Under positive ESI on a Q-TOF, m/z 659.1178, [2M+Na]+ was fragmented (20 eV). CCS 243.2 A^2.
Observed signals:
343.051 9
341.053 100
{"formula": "C16H12F2N2OS"}
